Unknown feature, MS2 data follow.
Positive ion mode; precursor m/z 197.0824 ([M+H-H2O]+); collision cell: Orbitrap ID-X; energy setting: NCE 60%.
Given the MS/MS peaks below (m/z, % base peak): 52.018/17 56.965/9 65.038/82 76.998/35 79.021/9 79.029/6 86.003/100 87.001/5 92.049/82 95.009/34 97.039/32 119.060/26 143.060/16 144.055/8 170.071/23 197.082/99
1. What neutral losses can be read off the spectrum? CHN (hydrogen cyanide) to 170.071
2. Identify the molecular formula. C11H10N4O
3. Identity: BG45
4. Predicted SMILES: Nc1ccccc1NC(=O)c1cnccn1
